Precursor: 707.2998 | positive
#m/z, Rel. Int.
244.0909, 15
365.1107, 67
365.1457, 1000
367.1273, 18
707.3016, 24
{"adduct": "[2M+Na]+", "formula": "C17H21F3N2O2", "groups": "amide, lactam, benzene ring, trifluoromethyl", "smiles": "CN(C(=O)CC1CCCCC(=O)N1)C(c1ccccc1)C(F)(F)F", "instrument": "Bruker timsTOF Pro 2", "collision_energy": "20/40/60 eV combined", "ccs": "253.6"}
